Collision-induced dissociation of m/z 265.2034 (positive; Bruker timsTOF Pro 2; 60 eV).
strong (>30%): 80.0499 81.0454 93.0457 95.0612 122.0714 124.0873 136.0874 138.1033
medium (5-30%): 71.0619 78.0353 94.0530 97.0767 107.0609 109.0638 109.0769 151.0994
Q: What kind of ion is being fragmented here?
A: [M+H]+
Q: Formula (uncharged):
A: C14H24N4O
Q: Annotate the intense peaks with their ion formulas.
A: 136.0874 C7H10N3+; 124.0873 C6H10N3+; 122.0714 C6H8N3+
Q: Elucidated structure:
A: CN(CCC1CCCO1)Cc1ccnc(N(C)C)n1
